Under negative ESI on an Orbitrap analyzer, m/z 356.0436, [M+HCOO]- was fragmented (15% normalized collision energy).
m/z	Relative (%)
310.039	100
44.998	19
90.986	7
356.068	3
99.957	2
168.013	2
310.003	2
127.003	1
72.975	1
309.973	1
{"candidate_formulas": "C14H6FN5O3 (-0.2 ppm), C11H11Cl2N7 (+0.3 ppm), C12H8F3N5S (+0.5 ppm), C14H14FNO2S2 (+1.3 ppm), C9H9F4N5OS (-3.2 ppm); 32 CHNOPSFCl formulas within 5 ppm", "formula": "C14H14FNO2S2", "precursor_ion": "C15H15FNO4S2-", "smiles": "O=C(CSc1ccc(F)cc1)NCC(O)c1ccsc1"}
